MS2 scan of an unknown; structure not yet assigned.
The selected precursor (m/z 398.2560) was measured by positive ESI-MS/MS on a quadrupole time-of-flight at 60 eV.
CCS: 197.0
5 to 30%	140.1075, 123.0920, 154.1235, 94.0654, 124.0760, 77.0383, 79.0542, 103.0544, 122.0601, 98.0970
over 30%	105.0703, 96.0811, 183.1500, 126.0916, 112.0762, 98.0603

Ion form [M+H]+; neutral M computed as 398.2560 - 1.0073 = 397.2487.
36 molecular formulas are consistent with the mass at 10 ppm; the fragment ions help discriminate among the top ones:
C19H32FN5O3 -0.5 ppm, 100%
C20H36N3O3P -1.8 ppm, 100%
C22H31N5O2 +2.4 ppm, 100%
Equal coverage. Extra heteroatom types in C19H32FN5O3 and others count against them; C22H31N5O2 stands (+2.4 ppm, RDBE 10).
Explained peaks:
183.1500 C10H19N2O+, loss of C12H13N3O
154.1235 C9H16NO+, loss of C13H16N4O
140.1075 C8H14NO+, loss of C14H18N4O
126.0916 C7H12NO+, loss of C15H20N4O
123.0920 C7H11N2+, loss of C15H21N3O2
112.0762 C6H10NO+, loss of C16H22N4O
105.0703 C8H9+, loss of C14H23N5O2
98.0603 C5H8NO+, loss of C17H24N4O
96.0811 C6H10N+, loss of C16H22N4O2
Note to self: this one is Cc1cccc(Cn2[nH]ccc2=NC(=O)CN2CCC(C(=O)NC(C)C)CC2)c1, C22H31N5O2.
